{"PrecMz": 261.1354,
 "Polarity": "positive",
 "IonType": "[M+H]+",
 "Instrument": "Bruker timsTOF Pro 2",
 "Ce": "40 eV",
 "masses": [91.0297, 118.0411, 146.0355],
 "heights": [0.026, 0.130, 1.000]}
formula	C13H16N4O2
fragments	146.0355 C7H4N3O+, 118.0411 C6H4N3+
smiles	C1C(C)OC(C)CN1C(=O)c1cnn2cccnc12
